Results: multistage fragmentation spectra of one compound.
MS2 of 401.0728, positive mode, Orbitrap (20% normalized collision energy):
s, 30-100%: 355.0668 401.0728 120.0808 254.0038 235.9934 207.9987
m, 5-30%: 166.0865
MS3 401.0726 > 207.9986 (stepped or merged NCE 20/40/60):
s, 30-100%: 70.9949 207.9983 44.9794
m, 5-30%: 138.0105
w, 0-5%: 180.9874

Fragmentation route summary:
C20H18ClN2O3S+ -(C10H11NO3)-> C10H7ClNS+
Which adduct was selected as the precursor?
[M+H]+
Provide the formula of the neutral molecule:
C20H17ClN2O3S
Structure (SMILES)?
O=C(Cc1csc(-c2ccc(Cl)cc2)n1)NC(Cc1ccccc1)C(=O)O
